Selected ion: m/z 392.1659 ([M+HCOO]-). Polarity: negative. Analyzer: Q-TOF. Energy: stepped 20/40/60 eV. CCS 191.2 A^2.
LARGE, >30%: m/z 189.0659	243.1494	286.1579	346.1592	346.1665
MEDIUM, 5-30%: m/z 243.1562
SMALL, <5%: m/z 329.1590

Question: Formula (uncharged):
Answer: C18H25N3O2S
Question: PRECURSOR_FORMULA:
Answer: C19H26N3O4S-
Question: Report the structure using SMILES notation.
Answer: N(C(N)=O)C(Cc1ccccc1)C(=O)N1CCSC2CCCCC21
